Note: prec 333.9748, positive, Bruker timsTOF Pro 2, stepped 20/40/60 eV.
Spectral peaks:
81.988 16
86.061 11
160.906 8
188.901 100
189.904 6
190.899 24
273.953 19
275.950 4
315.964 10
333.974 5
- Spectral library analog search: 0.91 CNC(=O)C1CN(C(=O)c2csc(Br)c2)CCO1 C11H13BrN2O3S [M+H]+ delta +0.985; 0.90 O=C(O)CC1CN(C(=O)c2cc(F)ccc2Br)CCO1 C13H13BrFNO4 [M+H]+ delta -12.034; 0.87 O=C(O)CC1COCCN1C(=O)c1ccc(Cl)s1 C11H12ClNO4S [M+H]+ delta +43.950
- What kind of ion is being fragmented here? [M+H]+
- Composition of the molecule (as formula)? C11H12BrNO4S
- Formula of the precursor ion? C11H13BrNO4S+
- Interpreted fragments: 315.964 C11H11BrNO3S+; 273.953 C9H9BrNO2S+; 188.901 C5H2BrOS+; 86.061 C4H8NO+; 81.988 C4H2S+
- In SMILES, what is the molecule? O=C(O)CC1COCCN1C(=O)c1csc(Br)c1
